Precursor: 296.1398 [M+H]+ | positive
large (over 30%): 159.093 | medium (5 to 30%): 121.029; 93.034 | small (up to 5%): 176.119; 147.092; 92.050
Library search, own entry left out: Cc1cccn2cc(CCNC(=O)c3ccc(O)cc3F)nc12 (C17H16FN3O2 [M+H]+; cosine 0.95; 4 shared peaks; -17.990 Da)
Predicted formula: C17H17N3O2
Annotation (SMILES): Cc1cccn2cc(CCNC(=O)c3cccc(O)c3)nc12
MS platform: Bruker timsTOF Pro 2
Energy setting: 40 eV
CCS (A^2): 170.7
